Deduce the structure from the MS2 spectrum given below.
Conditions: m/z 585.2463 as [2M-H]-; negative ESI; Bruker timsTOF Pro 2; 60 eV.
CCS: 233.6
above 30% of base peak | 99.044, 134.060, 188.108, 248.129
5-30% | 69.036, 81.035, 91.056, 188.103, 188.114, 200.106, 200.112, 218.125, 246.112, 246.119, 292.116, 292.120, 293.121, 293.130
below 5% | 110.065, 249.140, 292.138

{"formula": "C15H19NO5", "smiles": "Cc1c(C(=O)O)cccc1C(=O)NCC1(CO)CCOC1"}
